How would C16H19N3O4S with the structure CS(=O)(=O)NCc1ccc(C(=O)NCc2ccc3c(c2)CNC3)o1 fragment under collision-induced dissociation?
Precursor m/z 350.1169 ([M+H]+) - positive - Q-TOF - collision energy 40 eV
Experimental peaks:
Peak m/z	Int.	Ion
130.0645	75	C9H8N+
131.0726	10	C9H9N+
132.0829	100
163.0183	8
252.1039	6
Ion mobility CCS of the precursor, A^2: 197.2
